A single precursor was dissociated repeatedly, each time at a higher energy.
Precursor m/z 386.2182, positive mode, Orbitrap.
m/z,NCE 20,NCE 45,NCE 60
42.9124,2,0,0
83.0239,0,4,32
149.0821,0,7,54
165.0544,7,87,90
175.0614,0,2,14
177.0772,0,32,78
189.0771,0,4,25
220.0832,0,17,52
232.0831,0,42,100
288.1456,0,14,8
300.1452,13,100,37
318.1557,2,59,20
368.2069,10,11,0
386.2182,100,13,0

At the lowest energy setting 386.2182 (C20H28N5O3+) is the base peak; at the highest, 232.0831 (C10H10N5O2+) is.
Q: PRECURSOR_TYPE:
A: [M+H]+
Q: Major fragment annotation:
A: 368.2069 C20H26N5O2+, 318.1557 C15H20N5O3+, 300.1452 C15H18N5O2+, 288.1456 C14H18N5O2+, 232.0831 C10H10N5O2+, 220.0832 C9H10N5O2+
Q: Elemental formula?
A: C20H27N5O3
Q: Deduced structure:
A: Cc1cn2c3c(=O)n(CC(=O)C(C)(C)C)c(=O)n(C)c3nc2n1C1CCCC1
